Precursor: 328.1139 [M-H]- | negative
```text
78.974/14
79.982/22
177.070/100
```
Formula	C14H20FN3O3S
Fragments	177.070 C6H13N2O2S-; 79.982 H2NO2S-; 78.974 HNO2S-
Smiles	NS(=O)(=O)CC1CCN(C(=O)NCc2cccc(F)c2)CC1
Instrument	Bruker timsTOF Pro 2
Collision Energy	20/40/60 eV combined
Ccs	178.7
